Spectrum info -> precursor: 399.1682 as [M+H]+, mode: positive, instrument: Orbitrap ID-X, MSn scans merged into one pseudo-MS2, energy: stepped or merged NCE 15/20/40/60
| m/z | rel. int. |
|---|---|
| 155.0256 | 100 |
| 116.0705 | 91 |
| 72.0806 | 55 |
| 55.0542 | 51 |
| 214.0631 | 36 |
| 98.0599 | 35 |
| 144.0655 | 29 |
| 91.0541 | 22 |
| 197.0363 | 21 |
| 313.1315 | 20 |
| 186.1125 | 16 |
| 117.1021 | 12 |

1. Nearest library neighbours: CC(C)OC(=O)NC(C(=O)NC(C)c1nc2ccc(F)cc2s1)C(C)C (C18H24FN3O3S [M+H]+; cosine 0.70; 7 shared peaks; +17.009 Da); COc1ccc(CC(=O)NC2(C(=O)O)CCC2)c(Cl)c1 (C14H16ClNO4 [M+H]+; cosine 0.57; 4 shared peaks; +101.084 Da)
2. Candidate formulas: C19H27ClN2O5 (+0.2 ppm), C18H27FN4OS2 (-0.3 ppm), C12H26F4N4O4S (-0.4 ppm), C15H25F3N4O3S (+2.5 ppm); 63 CHNOPSFCl formulas within 5 ppm
3. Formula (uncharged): C19H27ClN2O5
4. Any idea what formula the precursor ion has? C19H28ClN2O5+
5. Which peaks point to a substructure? 91.0541 = benzyl/tropylium, 72.0806 = valine immonium
6. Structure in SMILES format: O=C(NC(C(=O)NC(CC(=O)OC)c1ccc(Cl)cc1)C(C)C)OC(C)C
7. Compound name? (S,S)-Valifenalate
